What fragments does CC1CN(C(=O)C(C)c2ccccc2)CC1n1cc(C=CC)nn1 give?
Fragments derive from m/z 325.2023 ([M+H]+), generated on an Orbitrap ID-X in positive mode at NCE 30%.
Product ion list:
84.0804 = 100 <C5H10N+> | 105.0695 = 19 <C8H9+> | 110.0709 = 6 <C5H8N3+> | 148.1118 = 5 <C10H14N+> | 165.1384 = 2 | 216.1382 = 14 <C14H18NO+>
